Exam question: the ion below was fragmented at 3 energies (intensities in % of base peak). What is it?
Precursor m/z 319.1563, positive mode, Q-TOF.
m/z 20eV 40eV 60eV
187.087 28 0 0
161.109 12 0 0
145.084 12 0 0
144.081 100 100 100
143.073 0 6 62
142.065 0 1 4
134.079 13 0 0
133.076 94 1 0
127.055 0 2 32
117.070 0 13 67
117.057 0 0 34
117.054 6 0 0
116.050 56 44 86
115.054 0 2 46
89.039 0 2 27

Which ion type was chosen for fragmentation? [M+H]+. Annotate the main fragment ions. 187.087 C11H11N2O+, 161.109 C10H13N2+, 144.081 C10H10N+, 143.073 C10H9N+, 133.076 C8H9N2+, 127.055 C10H7+, 117.057 C8H7N+, 116.050 C8H6N+. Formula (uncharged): C19H18N4O. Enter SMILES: N#Cc1ccc(CNC(=O)NCCc2cccc3[nH]ccc23)cc1.
